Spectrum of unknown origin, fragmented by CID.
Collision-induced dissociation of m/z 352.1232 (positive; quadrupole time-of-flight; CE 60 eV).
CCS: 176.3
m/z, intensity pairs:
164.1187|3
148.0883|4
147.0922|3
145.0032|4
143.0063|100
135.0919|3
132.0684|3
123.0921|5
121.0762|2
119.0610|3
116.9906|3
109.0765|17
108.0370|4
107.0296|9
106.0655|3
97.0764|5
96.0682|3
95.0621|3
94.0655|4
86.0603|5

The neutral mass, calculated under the [M+H]+ assumption, is 352.1232 - 1.0073 = 351.1159 Da.
Of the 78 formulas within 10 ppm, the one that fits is C17H19ClFN3O2 (+2.7 ppm, RDBE 9).
Main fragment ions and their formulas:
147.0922 C9H11N2+, loss of C8H9ClFNO2
143.0063 C7H5ClF+, loss of C10H15N3O2
123.0921 C7H11N2+, loss of C10H9ClFNO2
109.0765 C6H9N2+, loss of C11H11ClFNO2
108.0370 C7H5F+, loss of C10H15ClN3O2
107.0296 C7H4F+, loss of C10H16ClN3O2
97.0764 C5H9N2+, loss of C12H11ClFNO2
94.0655 C6H8N+, loss of C11H12ClFN2O2
86.0603 C4H8NO+, loss of C13H12ClFN2O
Everything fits 2-(3-chloro-2-fluorophenyl)-N-[(2R,3S)-2-(1,3-dimethyl-1H-pyrazol-4-yl)oxolan-3-yl]acetamide, C17H19ClFN3O2, SMILES C1(c2cn(C)nc2C)OCCC1NC(=O)Cc1cccc(Cl)c1F.
